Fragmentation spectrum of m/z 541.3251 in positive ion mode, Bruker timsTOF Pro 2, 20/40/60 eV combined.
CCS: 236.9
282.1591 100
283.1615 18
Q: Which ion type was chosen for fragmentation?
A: [2M+Na]+
Q: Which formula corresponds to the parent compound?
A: C15H21N3O
